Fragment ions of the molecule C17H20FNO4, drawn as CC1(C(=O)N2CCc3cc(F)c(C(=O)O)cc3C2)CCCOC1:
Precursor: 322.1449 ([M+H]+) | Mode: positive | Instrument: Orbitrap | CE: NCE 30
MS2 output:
# ABUNDANT [above 30% of base peak]
99.080 [C6H11O+]
# LESS ABUNDANT [5-30%]
57.033 [C3H5O+] / 178.066 [C10H9FNO+]
# LOW ABUNDANCE [below 5%]
43.018 [C2H3O+]
